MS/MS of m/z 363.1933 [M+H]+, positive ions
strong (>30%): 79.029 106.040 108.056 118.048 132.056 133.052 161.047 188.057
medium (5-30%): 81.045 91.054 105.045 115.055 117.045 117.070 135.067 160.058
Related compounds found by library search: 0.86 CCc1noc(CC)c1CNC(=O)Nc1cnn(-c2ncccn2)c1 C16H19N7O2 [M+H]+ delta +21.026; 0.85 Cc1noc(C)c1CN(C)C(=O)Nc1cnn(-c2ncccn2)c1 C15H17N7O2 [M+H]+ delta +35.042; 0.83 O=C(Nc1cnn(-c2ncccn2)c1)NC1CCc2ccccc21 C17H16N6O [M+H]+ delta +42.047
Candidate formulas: C20H22N6O (+1.4 ppm), C11H28ClFN6O4 (+4.3 ppm), C12H23FN8O4 (+9.4 ppm), C9H28Cl2N10O (+9.8 ppm), C19H29ClF2O2 (+10.0 ppm); 58 CHNOPSFCl formulas within 10 ppm
Chemical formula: C20H22N6O
Major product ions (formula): 188.057 C8H6N5O+; 133.052 C6H5N4+; 79.029 C4H3N2+
Structure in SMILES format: O=C(NCC1CCc2ccccc2CC1)Nc1cnn(-c2ncccn2)c1
Instrument: Bruker timsTOF Pro 2
Collision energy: 60 eV
CCS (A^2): 199.0
